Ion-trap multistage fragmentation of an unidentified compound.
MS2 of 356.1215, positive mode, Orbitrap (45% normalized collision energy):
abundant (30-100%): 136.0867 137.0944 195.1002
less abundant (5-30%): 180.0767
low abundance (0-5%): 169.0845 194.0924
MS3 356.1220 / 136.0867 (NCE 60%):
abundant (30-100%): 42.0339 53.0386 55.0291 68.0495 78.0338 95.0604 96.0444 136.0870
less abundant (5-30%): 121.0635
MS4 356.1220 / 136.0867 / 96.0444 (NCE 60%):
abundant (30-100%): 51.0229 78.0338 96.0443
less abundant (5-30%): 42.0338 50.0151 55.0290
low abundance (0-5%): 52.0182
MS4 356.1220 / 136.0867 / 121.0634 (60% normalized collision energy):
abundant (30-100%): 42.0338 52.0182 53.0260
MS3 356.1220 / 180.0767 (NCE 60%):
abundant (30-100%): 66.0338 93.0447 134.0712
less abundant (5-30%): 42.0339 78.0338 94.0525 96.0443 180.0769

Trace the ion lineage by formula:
C16H17F3N3O3+, minus C9H7F3O3 gives C7H10N3+, minus CH3 gives C6H7N3+
C16H17F3N3O3+, minus C8H7F3O gives C8H10N3O2+
1. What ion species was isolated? [M+H]+
2. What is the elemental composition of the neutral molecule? C16H16F3N3O3
3. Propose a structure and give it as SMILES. COC(=O)C1CCc2nnc(COc3cccc(C(F)(F)F)c3)n2C1
